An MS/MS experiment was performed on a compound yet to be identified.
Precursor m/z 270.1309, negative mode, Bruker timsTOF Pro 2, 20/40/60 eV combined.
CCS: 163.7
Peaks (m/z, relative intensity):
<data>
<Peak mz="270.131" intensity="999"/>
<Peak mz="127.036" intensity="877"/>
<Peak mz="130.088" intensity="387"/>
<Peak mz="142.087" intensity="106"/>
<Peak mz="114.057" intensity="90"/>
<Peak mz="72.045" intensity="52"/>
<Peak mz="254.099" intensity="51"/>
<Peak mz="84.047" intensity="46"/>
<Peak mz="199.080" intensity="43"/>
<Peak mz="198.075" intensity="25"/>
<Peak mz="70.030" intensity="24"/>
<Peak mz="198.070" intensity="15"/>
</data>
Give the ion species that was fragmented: [M-H]-. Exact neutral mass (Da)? 271.1384. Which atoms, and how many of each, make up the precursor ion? C14H18F2NO2-. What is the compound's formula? C14H19F2NO2. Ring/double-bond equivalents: 5. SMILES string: CC(C)(O)CNC(=O)CCCc1ccc(F)c(F)c1.
